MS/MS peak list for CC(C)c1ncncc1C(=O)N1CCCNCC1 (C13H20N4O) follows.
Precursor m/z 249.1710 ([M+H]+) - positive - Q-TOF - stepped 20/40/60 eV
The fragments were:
149.0717; 100
249.1715; 52
206.1293; 34
131.0612; 31
121.0767; 15
104.0505; 13
101.1082; 8
94.0662; 7
77.0402; 7
119.0611; 5
205.1344; 5
151.0872; 3
